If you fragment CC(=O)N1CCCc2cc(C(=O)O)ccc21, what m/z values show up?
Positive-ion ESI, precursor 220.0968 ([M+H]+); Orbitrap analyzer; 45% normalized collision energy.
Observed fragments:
s, >30%: [106.0648 [C7H8N+]]
m, 5-30%: [43.0177 [C2H3O+],133.0884 [C9H11N+],134.0962 [C9H12N+],150.0547 [C8H8NO2+],160.0755 [C10H10NO+],178.0862 [C10H12NO2+]]
w, <5%: [132.0806 [C9H10N+],174.0548 [C10H8NO2+]]
